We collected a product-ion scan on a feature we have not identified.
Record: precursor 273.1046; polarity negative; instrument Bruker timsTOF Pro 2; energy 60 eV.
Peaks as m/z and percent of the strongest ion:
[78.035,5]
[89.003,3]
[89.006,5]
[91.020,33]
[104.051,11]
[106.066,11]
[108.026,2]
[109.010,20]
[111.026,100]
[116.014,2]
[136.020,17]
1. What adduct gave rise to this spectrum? [M-H]-
2. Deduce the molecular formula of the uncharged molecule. C15H15FN2O2
3. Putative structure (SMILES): CC(CNC(=O)c1cc(F)ccc1O)c1ccncc1
4. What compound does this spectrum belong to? 5-fluoro-2-hydroxy-N-[2-(pyridin-4-yl)propyl]benzamide
